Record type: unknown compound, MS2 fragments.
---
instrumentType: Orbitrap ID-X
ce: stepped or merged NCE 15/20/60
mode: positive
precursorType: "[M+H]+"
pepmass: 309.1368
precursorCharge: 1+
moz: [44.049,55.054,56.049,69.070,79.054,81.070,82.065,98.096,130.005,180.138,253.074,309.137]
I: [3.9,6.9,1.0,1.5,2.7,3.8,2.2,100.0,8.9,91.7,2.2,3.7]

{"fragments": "180.138 C11H18NO+, 130.005 C5H5ClNO+, 98.096 C6H12N+, 81.070 C6H9+, 55.054 C4H7+, 44.049 C2H6N+", "formula": "C16H21ClN2O2", "rdbe": "7", "smiles": "O=C(CC1CC1)N1CCC(COc2ccncc2Cl)CC1", "name": "1-(4-{[(3-chloropyridin-4-yl)oxy]methyl}piperidin-1-yl)-2-cyclopropylethan-1-one"}
